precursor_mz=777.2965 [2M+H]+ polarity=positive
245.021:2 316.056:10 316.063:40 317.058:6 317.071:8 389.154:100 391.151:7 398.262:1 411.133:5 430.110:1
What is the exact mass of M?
388.1457
Give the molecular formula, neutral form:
C20H24N2O4S
MS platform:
Bruker timsTOF Pro 2
Which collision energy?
20 eV
Collision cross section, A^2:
280.8
